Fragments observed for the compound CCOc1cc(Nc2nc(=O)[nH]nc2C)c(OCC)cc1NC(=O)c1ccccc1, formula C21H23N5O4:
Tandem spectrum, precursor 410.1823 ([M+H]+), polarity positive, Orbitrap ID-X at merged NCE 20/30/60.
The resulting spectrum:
105.0331 100 C7H5O+, 410.1824 25 C21H24N5O4+, 95.0487 19, 77.0382 5 C6H5+, 83.0235 5, 100.0501 3, 53.0383 2
